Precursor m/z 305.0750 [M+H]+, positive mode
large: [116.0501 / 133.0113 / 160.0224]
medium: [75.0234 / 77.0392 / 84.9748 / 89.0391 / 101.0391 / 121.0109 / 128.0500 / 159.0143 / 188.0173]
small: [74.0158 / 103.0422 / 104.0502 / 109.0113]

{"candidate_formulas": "C13H15F2O4P (+0.4 ppm), C8H21N2O4PS2 (-1.0 ppm), C18H12N2OS (+2.3 ppm), C7H12ClF3N6O2 (+4.9 ppm), C12H17ClN2O3S (+9.5 ppm); 67 CHNOPSFCl formulas within 10 ppm", "formula": "C18H12N2OS", "precursor_ion": "C18H13N2OS+", "fragments": "188.0173 C10H6NOS+; 160.0224 C9H6NS+; 128.0500 C9H6N+; 116.0501 C8H6N+; 101.0391 C8H5+", "rdbe": "14", "groups": "amide, benzene ring, thiazole, alkyne", "smiles": "c1cc(C#C)cc(NC(=O)c2csc(-c3ccccc3)n2)c1", "name": "N-(3-ethynylphenyl)-2-phenyl-1,3-thiazole-4-carboxamide", "instrument": "Bruker timsTOF Pro 2", "collision_energy": "60 eV", "ccs": "173.8"}
